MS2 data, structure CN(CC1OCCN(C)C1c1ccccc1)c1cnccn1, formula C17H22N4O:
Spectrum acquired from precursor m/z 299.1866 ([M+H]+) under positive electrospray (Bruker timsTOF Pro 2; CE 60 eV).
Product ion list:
[146.098, 3] (C10H12N+) | [122.072, 100] (C6H8N3+) | [118.066, 7] (C8H8N+) | [95.061, 19] | [94.041, 2] (C4H4N3+) | [93.045, 2] (C5H5N2+) | [81.045, 61] (C4H5N2+) | [79.030, 43] (C4H3N2+)
